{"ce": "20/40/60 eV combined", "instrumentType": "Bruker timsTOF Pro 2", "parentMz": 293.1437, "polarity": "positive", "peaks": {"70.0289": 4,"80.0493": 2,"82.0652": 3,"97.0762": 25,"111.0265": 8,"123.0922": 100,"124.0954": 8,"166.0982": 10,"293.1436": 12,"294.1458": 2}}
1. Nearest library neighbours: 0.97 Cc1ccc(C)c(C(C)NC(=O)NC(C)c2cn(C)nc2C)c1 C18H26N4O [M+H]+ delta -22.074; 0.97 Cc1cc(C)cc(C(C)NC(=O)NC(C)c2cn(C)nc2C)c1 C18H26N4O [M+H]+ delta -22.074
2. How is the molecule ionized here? [M+H]+
3. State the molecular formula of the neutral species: C14H20N4OS
4. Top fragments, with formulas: 166.0982 C8H12N3O+, 123.0922 C7H11N2+, 111.0265 C6H7S+, 97.0762 C5H9N2+, 70.0289 C3H4NO+
5. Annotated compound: 1-[1-(1,3-dimethyl-1H-pyrazol-4-yl)ethyl]-3-[(3-methylthiophen-2-yl)methyl]urea
6. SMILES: Cc1ccsc1CNC(=O)NC(C)c1cn(C)nc1C
